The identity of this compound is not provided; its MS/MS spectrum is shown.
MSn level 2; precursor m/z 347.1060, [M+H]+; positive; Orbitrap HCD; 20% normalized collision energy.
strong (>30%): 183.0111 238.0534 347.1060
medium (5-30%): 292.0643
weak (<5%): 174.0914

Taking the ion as [M+H]+, the neutral mass is 347.1060 - 1.0073 = 346.0987 Da.
Formula: C17H18N2O4S, 0.0 ppm, RDBE 10 (one of 49 candidates at 5 ppm).
The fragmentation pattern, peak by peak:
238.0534 C11H12NO3S+, loss of C6H7NO
183.0111 C8H7O3S+, loss of C9H12N2O
Fragment-to-structure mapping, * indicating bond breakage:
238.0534 *C1CN(S(=O)(=O)c2ccc3c(c2)CCO3)C1
183.0111 *S(=O)(=O)c1ccc2c(c1)CCO2
The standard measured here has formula C17H18N2O4S and structure Cc1cc(OC2CN(S(=O)(=O)c3ccc4c(c3)CCO4)C2)ccn1.
